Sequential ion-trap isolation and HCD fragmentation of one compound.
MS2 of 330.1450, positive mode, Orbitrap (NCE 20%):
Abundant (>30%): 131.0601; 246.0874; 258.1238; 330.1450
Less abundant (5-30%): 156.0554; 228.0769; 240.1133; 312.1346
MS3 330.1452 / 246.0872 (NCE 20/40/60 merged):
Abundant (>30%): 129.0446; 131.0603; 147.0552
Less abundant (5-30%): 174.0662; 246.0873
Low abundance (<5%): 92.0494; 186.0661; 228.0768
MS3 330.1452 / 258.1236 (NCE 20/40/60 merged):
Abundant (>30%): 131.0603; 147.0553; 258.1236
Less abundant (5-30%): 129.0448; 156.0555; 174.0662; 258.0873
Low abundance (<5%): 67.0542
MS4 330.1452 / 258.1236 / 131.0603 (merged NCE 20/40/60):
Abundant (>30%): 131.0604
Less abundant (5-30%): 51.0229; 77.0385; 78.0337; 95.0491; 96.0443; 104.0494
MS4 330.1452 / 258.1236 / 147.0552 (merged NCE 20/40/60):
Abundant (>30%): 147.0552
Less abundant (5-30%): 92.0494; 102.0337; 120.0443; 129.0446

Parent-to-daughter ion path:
C17H20N3O4+, minus C5H8O gives C12H12N3O3+
C17H20N3O4+, minus C3H4O2 gives C14H16N3O2+, minus C6H9NO2 gives C8H7N2+
adduct: [M+H]+
formula: C17H19N3O4
smiles: C1(N(CCC(=O)O)C(=O)c2nccc3cccnc23)CCOCC1
